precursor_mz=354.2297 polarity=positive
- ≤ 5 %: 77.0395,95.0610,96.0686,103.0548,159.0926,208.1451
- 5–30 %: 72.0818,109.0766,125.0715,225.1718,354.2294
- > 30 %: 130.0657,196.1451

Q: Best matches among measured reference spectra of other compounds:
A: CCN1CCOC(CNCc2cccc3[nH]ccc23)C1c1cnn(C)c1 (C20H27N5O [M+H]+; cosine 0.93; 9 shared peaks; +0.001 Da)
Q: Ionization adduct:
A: [M+H]+
Q: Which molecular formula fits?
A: C20H27N5O
Q: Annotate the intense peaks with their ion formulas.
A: 196.1451 C10H18N3O+; 130.0657 C9H8N+; 125.0715 C6H9N2O+
Q: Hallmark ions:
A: 77.0395 = phenyl
Q: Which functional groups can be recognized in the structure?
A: secondary amine, tertiary amine, benzene ring, indole, morpholine, pyrazole
Q: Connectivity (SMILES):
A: CCN1CCOC(CNCc2cccc3cc[nH]c23)C1c1cnn(C)c1
Q: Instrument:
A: Bruker timsTOF Pro 2
Q: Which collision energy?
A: 20/40/60 eV combined
Q: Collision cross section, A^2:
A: 180.5
